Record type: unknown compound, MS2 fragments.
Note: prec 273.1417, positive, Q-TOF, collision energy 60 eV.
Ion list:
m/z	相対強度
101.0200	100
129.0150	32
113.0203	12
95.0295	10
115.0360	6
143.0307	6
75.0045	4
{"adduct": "[M+H]+", "formula": "C13H18F2N2O2", "groups": "urea; benzene ring; aryl fluoride", "smiles": "C(Oc1ccc(F)cc1F)C(C)NC(=O)NC(C)C"}
